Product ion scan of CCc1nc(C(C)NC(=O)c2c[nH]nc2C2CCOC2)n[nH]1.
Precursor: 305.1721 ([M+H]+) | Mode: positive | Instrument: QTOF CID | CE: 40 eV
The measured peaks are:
**+++, above 30% of base peak** 119.0609 [C7H7N2+],124.0874 [C6H10N3+]
**++, 5-30%** 92.0499 [C6H6N+],98.0717 [C4H8N3+],109.0764 [C6H9N2+],137.0713 [C7H9N2O+],141.1137 [C6H13N4+],147.0557 [C8H7N2O+],165.0663 [C8H9N2O2+]
**+, below 5%** 81.0450 [C4H5N2+],109.0402 [C5H5N2O+],109.0636
Collision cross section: 171.6
